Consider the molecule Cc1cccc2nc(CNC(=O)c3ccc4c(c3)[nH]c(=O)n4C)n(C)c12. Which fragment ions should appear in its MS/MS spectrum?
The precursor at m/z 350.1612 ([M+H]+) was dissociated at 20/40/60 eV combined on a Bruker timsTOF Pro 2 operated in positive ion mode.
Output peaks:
strong (>30%): 175.051 350.162 147.056
medium (5-30%): 159.092 119.061 92.050
